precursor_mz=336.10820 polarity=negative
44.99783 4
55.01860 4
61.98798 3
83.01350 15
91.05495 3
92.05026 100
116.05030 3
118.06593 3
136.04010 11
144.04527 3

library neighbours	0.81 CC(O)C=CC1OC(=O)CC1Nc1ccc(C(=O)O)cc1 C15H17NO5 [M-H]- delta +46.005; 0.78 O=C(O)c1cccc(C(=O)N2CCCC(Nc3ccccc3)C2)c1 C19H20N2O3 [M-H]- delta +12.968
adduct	[M+HCOO]-
formula	C15H17NO5
precursor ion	C16H18NO7-
fragments	136.04010 C7H6NO2-, 92.05026 C6H6N-, 83.01350 C4H3O2-
smiles	C1(Nc2ccc(C(=O)O)cc2)CC(=O)OC1C(O)C=CC
instrument	Orbitrap ID-X
collision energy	NCE 60%
